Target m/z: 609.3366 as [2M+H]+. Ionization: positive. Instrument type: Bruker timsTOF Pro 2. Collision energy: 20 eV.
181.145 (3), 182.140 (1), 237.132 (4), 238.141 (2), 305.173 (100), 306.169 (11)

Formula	C14H20N6O2
Precursor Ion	C28H41N12O4+
Fragments	305.173 C14H21N6O2+
Rdbe	8
Smiles	CCN1CCN(C(=O)Nc2cc(C)on2)CC1c1ncc[nH]1
